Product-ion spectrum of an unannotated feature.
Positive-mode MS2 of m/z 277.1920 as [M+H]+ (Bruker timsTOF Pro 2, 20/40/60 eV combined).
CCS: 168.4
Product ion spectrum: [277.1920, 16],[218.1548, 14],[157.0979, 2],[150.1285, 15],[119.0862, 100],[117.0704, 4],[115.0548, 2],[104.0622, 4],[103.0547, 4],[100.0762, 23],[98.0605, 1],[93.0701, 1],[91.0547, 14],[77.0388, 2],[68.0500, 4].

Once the [M+H]+ adduct is accounted for, M = 277.1920 - 1.0073 = 276.1847 Da.
My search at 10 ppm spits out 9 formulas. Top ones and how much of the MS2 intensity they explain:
C13H25FN2O3 -0.7 ppm, 15%
C16H24N2O2 +3.4 ppm, 100%
C13H28N2O2S -8.8 ppm, 15%
C9H21FN8O +9.0 ppm, 33%
C16H24N2O2 accounts for m/z 157.0979 as C7H13N2O2+, something the runner-up C9H21FN8O cannot do.
Since C16H24N2O2 explains more fragment intensity than any rival, it was chosen (+3.4 ppm, RDBE 6).
Explaining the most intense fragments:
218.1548 C14H20NO+, loss of C2H5NO
150.1285 C10H16N+, loss of C6H9NO2
119.0862 C9H11+, loss of C7H14N2O2
117.0704 C9H9+, loss of C7H16N2O2
104.0622 C8H8+, loss of C8H17N2O2
103.0547 C8H7+, loss of C8H18N2O2
100.0762 C5H10NO+, loss of C11H15NO
91.0547 C7H7+, loss of C9H18N2O2; benzyl/tropylium
68.0500 C4H6N+, loss of C12H19NO2
Product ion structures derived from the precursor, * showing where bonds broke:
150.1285 *N(C)Cc1cc(C)ccc1C
119.0862 *Cc1cc(C)ccc1C
117.0704 *Cc1cc(C)ccc1C
104.0622 *c1cc(C)ccc1C
Spectrum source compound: COC1CNC(C(=O)N(C)Cc2cc(C)ccc2C)C1, C16H24N2O2.
